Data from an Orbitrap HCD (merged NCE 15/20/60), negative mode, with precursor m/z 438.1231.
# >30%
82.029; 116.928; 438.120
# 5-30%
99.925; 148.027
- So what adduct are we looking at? [M-H]-
- Identify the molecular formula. C23H22ClN3O4
- Degrees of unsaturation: 14
- Candidate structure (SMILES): Cc1onc(-c2ccccc2Cl)c1C(=O)Nc1ccc2c(c1)OCC(C)(C)C(=O)N2C
